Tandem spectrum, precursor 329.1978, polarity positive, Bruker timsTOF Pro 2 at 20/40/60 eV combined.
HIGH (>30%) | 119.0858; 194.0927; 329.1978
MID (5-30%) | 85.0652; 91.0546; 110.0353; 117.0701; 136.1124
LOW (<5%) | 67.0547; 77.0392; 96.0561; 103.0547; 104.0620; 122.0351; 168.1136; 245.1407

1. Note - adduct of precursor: [M+H]+
2. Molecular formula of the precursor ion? C18H25N4O2+
3. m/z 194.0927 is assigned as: C9H12N3O2+
4. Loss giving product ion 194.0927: C9H13N
5. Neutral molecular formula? C18H24N4O2
6. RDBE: 9
7. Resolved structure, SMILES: Cc1cccc(CCNC(=O)Nc2cnn(CC3CCCO3)c2)c1
